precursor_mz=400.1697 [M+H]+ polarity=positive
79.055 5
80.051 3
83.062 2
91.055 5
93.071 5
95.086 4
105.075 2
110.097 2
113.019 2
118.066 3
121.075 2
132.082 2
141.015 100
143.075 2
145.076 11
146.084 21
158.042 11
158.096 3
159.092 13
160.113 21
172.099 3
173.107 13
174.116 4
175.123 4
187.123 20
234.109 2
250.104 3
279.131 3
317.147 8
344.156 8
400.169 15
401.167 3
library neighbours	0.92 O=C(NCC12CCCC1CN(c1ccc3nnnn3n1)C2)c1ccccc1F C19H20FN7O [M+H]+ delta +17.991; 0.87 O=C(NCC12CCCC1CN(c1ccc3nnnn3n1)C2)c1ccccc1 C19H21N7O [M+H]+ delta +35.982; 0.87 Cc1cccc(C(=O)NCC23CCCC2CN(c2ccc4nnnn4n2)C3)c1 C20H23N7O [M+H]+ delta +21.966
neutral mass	399.1619
formula	C19H19F2N7O
fragments	279.131 C15H17F2N2O+; 250.104 C14H14F2NO+; 158.042 C7H6F2NO+; 145.076 C9H9N2+; 141.015 C7H3F2O+; 95.086 C7H11+
smiles	c1cc(N2CC3CCCC3(CNC(=O)c3c(F)cccc3F)C2)nn2nnnc12
instrument	Bruker timsTOF Pro 2
collision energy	40 eV
ccs	190.6
